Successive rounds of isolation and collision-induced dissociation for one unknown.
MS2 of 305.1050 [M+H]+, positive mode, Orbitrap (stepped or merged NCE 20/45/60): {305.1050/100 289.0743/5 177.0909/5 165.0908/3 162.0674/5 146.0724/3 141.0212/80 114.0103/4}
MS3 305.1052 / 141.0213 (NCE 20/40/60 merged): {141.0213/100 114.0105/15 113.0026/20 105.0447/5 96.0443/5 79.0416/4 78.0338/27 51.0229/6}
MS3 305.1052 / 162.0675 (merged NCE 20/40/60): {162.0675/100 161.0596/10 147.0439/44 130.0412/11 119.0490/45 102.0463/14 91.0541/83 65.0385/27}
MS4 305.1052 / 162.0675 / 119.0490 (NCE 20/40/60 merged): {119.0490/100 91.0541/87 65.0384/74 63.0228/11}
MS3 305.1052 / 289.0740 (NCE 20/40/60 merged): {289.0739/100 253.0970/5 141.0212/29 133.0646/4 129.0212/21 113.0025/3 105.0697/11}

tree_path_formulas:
C16H18ClN2O2+, minus C10H12O2 gives C6H6ClN2+
C16H18ClN2O2+, minus CH4 gives C15H14ClN2O2+
Formula	C16H17ClN2O2
Smiles	COc1cc2c(cc1OC)CN(c1ccncc1Cl)CC2
Name	2-(3-chloropyridin-4-yl)-6,7-dimethoxy-1,2,3,4-tetrahydroisoquinoline
